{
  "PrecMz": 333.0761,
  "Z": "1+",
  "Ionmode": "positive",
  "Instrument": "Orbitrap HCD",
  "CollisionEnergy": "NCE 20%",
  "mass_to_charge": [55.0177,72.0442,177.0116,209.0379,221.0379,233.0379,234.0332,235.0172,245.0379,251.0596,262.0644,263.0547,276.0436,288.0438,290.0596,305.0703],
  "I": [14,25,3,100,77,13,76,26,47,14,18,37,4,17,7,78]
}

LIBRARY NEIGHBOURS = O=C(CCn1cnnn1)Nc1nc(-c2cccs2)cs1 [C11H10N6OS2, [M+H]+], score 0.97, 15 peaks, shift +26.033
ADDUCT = [M+H]+
CANDIDATE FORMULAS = C13H12N6O3S (-1.0 ppm), C14H18Cl2N2O3 (-1.9 ppm), C11H21ClO7S (-2.5 ppm), C21H8N4O (-3.0 ppm), C10H19ClFN2O5P (-4.8 ppm); 47 CHNOPSFCl formulas within 5 ppm
FORMULA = C13H12N6O3S
FRAGMENTS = 245.0379 C12H9N2O2S+, 235.0172 C10H7N2O3S+, 221.0379 C10H9N2O2S+, 209.0379 C9H9N2O2S+, 72.0442 C3H6NO+
RDBE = 11
SMILES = COC(=O)c1ccc2nc(NC(=O)CCn3cnnn3)sc2c1
